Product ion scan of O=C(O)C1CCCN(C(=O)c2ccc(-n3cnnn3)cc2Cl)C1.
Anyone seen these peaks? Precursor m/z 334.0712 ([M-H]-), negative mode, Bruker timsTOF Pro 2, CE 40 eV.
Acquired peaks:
115.030 / 100, 128.072 / 19
150.000 / 4, 151.007 / 34
164.014 / 7, 170.034 / 3
260.059 / 3, 262.075 / 15
Collision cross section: 178.5
